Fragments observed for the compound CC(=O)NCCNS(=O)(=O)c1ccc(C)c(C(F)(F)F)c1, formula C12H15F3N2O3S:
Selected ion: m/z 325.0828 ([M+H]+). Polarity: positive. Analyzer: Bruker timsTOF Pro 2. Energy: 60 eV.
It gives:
207.010:4; 187.047:4; 159.042:100; 147.036:3; 139.036:11; 119.030:15; 109.045:73; 99.024:3; 86.060:7; 83.029:3
Collision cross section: 171.4
